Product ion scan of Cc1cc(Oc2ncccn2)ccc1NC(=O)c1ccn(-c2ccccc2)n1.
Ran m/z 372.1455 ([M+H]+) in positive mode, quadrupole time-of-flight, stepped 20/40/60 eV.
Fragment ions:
171.0559	100	C10H7N2O+
116.0499	15	C8H6N+
372.1460	12	C21H18N5O2+
142.0531	7	C9H6N2+
89.0389	3	C7H5+
